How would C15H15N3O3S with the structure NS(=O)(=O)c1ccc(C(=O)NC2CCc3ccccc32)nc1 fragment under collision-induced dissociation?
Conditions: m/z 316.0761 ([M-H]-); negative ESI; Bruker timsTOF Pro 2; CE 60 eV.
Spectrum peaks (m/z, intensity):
77.966 32
79.981 16
91.030 15
92.038 33
93.046 100
94.030 26
118.041 8
136.051 10
